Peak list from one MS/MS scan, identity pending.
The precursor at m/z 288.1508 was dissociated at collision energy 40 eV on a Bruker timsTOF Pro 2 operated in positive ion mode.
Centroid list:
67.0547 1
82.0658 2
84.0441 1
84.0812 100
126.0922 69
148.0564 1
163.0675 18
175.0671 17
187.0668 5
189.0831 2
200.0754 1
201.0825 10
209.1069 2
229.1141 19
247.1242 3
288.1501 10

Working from [M+H]+: M = 288.1508 - 1.0073 = 287.1435 Da.
Mass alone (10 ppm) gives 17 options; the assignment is C16H18FN3O, error +0.5 ppm, RDBE 9.
The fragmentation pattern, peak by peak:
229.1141 C14H14FN2+, loss of C2H5NO
175.0671 C10H8FN2+, loss of C6H11NO
163.0675 C9H8FN2+, loss of C7H11NO
126.0922 C7H12NO+, loss of C9H7FN2
84.0812 C5H10N+, loss of C11H9FN2O; tetrahydropyridinium (piperidine type)
Solution: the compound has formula C16H18FN3O and SMILES CC(=O)NC1CCCN(c2ccnc3cc(F)ccc23)C1.
